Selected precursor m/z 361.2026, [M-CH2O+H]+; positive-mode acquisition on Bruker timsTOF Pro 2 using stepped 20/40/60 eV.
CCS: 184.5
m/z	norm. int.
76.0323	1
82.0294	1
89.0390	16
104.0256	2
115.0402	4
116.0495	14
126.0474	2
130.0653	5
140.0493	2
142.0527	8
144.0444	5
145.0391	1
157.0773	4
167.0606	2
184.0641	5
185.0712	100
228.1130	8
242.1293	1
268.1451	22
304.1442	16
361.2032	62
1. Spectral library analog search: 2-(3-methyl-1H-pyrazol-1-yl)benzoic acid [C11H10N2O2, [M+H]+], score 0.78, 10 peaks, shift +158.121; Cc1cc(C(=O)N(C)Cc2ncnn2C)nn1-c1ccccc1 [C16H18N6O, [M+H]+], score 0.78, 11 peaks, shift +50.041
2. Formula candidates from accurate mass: C23H26N4O2 (+0.8 ppm), C20H35FO2S2 (-0.9 ppm), C18H29F3N4S (-1.6 ppm), C21H31N2O3P (-3.4 ppm), C20H27F5N2 (-9.1 ppm); 76 CHNOPSFCl formulas within 10 ppm
3. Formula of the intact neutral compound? C23H26N4O2
4. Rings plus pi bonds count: 13
5. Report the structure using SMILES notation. COc1cccc(N2CCN(C(=O)c3cc(C)n(-c4ccccc4)n3)CC2C)c1
6. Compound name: 1-(3-methoxyphenyl)-2-methyl-4-(5-methyl-1-phenyl-1H-pyrazole-3-carbonyl)piperazine
